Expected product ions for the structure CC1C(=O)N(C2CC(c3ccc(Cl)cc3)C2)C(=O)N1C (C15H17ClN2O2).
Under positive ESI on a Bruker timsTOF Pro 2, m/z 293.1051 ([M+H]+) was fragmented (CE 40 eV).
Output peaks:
86.061 5 C4H8NO+
101.072 3 C4H9N2O+
102.057 3
115.055 19 C9H7+
125.016 51 C7H6Cl+
127.055 7 C10H7+
128.062 20 C10H8+
129.070 64 C10H9+
130.078 100 C10H10+
137.016 2 C8H6Cl+
165.047 18 C10H10Cl+
Collision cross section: 173.0
